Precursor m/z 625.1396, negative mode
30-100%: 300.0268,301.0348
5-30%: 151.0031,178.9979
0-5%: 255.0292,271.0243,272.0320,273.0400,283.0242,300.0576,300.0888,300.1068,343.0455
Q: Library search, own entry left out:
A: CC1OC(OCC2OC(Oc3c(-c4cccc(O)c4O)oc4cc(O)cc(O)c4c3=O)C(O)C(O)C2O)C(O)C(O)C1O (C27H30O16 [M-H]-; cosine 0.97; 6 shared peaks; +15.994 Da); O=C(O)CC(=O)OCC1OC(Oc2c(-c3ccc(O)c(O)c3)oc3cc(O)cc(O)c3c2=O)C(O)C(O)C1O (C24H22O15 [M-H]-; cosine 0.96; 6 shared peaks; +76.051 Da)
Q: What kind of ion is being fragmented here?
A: [M-H]-
Q: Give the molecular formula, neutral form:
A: C27H30O17
Q: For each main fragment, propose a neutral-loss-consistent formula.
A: 301.0348 C15H9O7-; 300.0268 C15H8O7-; 271.0243 C14H7O6-; 151.0031 C7H3O4-
Q: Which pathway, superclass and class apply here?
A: Shikimates and Phenylpropanoids; Flavonoids; Flavonols
Q: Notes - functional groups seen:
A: phenol; alcohol; glycoside; benzene ring
Q: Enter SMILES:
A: O=c1c(OC2OC(COC3OC(CO)C(O)C(O)C3O)C(O)C(O)C2O)c(-c2ccc(O)c(O)c2)oc2cc(O)cc(O)c12
Q: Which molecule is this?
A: Quercetin 3-gentiobioside
Q: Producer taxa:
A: Vicia faba, Vachellia tortilis, Arnica viscosa, Arnica venosa and 18 more
Q: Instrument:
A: Orbitrap ID-X
Q: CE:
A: 45% (normalized)
